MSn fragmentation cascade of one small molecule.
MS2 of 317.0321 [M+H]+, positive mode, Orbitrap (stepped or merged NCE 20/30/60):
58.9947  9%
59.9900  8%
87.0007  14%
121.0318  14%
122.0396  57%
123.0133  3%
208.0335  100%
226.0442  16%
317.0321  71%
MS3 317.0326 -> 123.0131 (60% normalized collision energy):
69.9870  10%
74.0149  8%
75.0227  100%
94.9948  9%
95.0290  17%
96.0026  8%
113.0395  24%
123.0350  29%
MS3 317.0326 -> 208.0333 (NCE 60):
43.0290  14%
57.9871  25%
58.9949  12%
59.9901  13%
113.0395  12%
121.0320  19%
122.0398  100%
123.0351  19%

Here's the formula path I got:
C14H10FN4S2+ -(C5H3NS)-> C9H7FN3S+
1. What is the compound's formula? C14H9FN4S2
2. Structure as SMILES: Fc1ccc(-c2nnc3n2N=C(c2cccs2)CS3)cc1
